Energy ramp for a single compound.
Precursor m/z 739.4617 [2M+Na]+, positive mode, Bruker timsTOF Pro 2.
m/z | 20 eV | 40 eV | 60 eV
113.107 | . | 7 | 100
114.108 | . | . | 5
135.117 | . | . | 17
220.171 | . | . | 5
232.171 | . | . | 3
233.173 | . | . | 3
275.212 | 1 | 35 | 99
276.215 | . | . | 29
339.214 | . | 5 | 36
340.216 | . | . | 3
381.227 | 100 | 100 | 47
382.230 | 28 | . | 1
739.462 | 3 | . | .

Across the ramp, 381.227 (C20H30N4NaO2+) is the base peak at the low end and 113.107 (C6H13N2+) at the high end.
Product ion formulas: 381.227 C20H30N4NaO2+; 275.212 C17H27N2O+; 135.117 C10H15+; 113.107 C6H13N2+. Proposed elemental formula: C20H30N4O2. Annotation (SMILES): Cc1nc(CN2CCCN(C(=O)C3C4CC5CC(C4)CC3C5)CC2)no1.
